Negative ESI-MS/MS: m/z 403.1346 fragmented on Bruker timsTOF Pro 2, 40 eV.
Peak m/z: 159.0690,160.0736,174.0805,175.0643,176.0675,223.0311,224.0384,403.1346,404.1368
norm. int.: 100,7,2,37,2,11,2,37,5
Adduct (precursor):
[M-H]-
Neutral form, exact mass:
404.1406
Formula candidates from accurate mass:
C21H26ClN2O2P (-0.4 ppm), C11H24ClF2N8O2P (+0.6 ppm), C12H20F4N6O5 (-3.1 ppm), C20H24N2O5S (+3.2 ppm), C17H25F5O3S (-6.4 ppm); 161 CHNOPSFCl formulas within 10 ppm
Top-ranked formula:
C20H24N2O5S
Structural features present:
lactam, sulfonamide, benzene ring, morpholine, furan
Structure, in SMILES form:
CCc1ccc(C2COCCN2S(=O)(=O)c2ccc3c(c2)C(C)(C)C(=O)N3)o1
